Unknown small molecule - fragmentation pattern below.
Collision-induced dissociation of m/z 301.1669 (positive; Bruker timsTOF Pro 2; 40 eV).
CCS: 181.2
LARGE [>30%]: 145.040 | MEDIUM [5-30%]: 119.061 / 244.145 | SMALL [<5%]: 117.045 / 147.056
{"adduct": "[M+H]+", "formula": "C16H20N4O2", "smiles": "CCC1(CC)CNC(=O)C1NC(=O)c1c[nH]c2ncccc12"}
